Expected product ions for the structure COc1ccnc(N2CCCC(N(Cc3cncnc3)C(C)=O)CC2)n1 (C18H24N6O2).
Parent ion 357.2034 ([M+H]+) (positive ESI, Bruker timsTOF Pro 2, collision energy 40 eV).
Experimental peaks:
81.0701 3 C6H9+
109.0399 6 C5H5N2O+
126.0666 3 C5H8N3O+
138.0666 16 C6H8N3O+
152.0825 100 C7H10N3O+
164.0831 4 C8H10N3O+
178.0979 9 C9H12N3O+
204.1133 2 C11H14N3O+
206.1293 45 C11H16N3O+
Collision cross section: 184.0
